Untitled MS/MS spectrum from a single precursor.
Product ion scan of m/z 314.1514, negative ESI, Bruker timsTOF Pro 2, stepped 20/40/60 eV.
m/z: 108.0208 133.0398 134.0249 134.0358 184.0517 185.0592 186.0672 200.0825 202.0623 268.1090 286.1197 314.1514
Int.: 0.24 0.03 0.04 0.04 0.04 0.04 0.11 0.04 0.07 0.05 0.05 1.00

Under [M-H]-, neutral M equals 314.1514 + 1.0073 = 315.1587 Da.
We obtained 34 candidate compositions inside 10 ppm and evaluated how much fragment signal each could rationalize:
C17H21N3O3 +1.2 ppm, 96%
C11H22N7O2P +4.5 ppm, 71%
C13H17N9O +9.7 ppm, 78%
Fragment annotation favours C17H21N3O3, with a +1.2 ppm error and RDBE of 9.
Going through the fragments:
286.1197 C15H16N3O3-, loss of ethylene (C2H4)
268.1090 C15H14N3O2-, loss of C2H6O
200.0825 C11H10N3O-, loss of C6H10O2
186.0672 C10H8N3O-, loss of C7H12O2
134.0358 C6H4N3O-, loss of C11H16O2
108.0208 C4H2N3O-, loss of C13H18O2
Here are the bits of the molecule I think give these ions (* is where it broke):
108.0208 *C(=O)Nc1ccnn1*
This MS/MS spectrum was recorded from COc1c(Cn2nccc2NC(=O)C2CCC2)cccc1OC, which has the formula C17H21N3O3.
